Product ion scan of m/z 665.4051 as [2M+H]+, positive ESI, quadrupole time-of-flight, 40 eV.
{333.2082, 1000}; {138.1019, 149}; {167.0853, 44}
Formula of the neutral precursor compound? C21H24N4. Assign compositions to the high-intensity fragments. 333.2082 C21H25N4+; 167.0853 C13H11+; 138.1019 C7H12N3+. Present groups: secondary amine; benzene ring. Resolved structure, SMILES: c1ccc(-c2ccc(CNCc3nnc4n3CCCCC4)cc2)cc1.
